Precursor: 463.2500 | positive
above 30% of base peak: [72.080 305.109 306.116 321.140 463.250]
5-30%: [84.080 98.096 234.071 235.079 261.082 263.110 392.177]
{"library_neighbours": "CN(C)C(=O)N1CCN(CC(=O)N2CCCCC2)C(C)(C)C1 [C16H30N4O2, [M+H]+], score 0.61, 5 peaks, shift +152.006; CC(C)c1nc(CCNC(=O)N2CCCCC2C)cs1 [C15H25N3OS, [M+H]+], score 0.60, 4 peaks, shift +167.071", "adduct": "[M+H]+", "formula": "C27H31FN4O2", "precursor_ion": "C27H32FN4O2+", "fragments": "321.140 C20H18FN2O+, 306.116 C19H15FN2O+, 305.109 C19H14FN2O+, 234.071 C16H9FN+, 72.080 C4H10N+", "smiles": "O1CCN(Cc2ccc(-c3cc(C(=O)NCCN4CCCC4)c4cc(F)ccc4n3)cc2)CC1", "instrument": "Orbitrap ID-X", "collision_energy": "stepped or merged NCE 15/20/60"}
